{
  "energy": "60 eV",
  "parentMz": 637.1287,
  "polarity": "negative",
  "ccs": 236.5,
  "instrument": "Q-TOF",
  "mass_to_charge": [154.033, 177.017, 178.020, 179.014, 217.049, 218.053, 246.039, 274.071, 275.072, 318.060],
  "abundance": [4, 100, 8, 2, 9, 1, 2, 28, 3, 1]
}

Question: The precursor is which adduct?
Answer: [2M-H]-
Question: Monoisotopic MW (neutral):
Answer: 319.0678
Question: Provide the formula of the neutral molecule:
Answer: C16H14FNO3S
Question: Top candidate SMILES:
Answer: O=C(O)C1CCCN1C(=O)c1ccc(-c2cccc(F)c2)s1
